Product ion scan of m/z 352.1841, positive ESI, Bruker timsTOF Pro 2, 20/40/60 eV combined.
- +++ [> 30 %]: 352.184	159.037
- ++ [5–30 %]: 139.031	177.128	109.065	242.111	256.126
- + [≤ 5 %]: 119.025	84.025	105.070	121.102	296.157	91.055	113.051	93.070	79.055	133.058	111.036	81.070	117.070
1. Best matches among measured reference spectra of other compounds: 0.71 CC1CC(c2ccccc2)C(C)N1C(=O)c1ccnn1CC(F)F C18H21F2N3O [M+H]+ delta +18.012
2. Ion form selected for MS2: [M+H]+
3. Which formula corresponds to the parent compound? C18H23F2N3O2
4. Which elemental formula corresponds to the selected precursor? C18H24F2N3O2+
5. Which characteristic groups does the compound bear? amide; furan; pyrazole
6. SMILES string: C(C(F)F)n1nccc1C(=O)N1CCCCCC1c1ccc(CC)o1
